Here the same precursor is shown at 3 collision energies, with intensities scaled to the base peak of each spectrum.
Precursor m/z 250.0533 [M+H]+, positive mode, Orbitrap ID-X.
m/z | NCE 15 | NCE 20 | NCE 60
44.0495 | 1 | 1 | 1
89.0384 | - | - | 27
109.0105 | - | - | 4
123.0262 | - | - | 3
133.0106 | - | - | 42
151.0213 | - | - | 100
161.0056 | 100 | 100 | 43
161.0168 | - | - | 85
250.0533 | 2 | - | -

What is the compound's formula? C12H11NO3S. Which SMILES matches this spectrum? C(C)(NC(=O)c1ccc2sccc2c1)C(=O)O.
